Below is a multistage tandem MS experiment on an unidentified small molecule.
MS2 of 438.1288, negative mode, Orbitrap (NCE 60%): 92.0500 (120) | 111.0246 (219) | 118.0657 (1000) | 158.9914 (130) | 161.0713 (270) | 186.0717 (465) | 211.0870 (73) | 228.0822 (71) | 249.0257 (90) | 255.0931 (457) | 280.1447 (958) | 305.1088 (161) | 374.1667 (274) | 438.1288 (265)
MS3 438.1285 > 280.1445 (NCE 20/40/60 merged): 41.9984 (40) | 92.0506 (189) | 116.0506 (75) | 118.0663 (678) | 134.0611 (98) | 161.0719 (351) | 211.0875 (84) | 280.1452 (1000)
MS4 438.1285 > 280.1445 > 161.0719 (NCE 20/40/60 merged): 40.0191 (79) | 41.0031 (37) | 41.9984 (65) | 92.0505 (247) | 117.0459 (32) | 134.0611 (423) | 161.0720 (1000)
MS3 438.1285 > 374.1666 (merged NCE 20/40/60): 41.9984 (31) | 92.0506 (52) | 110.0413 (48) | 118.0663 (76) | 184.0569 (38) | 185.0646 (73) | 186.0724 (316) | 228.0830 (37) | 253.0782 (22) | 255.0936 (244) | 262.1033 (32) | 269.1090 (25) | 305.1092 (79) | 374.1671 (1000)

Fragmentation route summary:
C23H21FN3O3S- -(C6H3FO2S)-> C17H18N3O- -(C8H9N)-> C9H9N2O-
1. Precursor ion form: [M-H]-
2. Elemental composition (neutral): C23H22FN3O3S
3. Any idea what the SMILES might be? O=C(c1cccc(NS(=O)(=O)c2cccc(F)c2)c1)N1CCN(c2ccccc2)CC1
